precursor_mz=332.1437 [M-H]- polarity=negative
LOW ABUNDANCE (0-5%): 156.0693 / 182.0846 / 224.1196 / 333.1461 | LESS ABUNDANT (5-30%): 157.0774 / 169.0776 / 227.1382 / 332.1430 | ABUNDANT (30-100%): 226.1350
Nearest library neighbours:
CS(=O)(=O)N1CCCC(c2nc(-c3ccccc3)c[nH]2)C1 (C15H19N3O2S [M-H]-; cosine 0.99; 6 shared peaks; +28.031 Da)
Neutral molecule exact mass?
333.1511
Candidate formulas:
C17H23N3O2S (-0.4 ppm), C15H25FNO4P (+1.4 ppm), C25H19N (-2.3 ppm), C15H22F3N3S (+7.0 ppm); 46 CHNOPSFCl formulas within 10 ppm
Provide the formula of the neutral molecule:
C17H23N3O2S
Q: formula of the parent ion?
C17H22N3O2S-
Structure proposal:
n1c(-c2ccccc2)c[nH]c1C1CCCN(S(=O)(=O)CCC)C1
Instrument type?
Bruker timsTOF Pro 2
CE:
stepped 20/40/60 eV
CCS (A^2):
192.5
